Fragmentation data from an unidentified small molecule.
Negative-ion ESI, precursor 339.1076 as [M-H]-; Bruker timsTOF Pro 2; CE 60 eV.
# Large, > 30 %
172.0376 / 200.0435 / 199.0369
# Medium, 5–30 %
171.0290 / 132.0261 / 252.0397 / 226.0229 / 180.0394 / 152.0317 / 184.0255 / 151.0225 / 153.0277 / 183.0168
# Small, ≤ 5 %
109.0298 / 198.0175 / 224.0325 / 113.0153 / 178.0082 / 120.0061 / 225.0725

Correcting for [M-H]-, the parent compound comes out at 339.1076 + 1.0073 = 340.1149 Da.
Taking C15H15F3N4O2 from the 75 candidates at 10 ppm (+0.5 ppm error, RDBE 9).
With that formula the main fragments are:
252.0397 C11H5F3N3O-, loss of C4H9NO
226.0229 C9H3F3N3O-, loss of C6H11NO
200.0435 C8H5F3N3-, loss of C7H9NO2
184.0255 C8H3F3N2-, loss of C7H11N2O2
183.0168 C8H2F3N2-, loss of C7H12N2O2
152.0317 C8H4F2N-, loss of C7H10FN3O2
109.0298 C6H5O2-, loss of C9H9F3N4
The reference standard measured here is 1-methyl-2-oxo-N-[4-(trifluoromethyl)-1H-indazol-6-yl]piperidine-4-carboxamide, C15H15F3N4O2, CN1CCC(C(=O)Nc2cc(C(F)(F)F)c3cn[nH]c3c2)CC1=O.
